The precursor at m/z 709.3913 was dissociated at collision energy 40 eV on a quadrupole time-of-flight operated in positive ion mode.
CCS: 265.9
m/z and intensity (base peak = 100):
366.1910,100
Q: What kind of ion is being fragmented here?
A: [2M+Na]+
Q: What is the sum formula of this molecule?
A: C18H25N5O2
Q: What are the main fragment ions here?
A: 366.1910 C18H25N5NaO2+
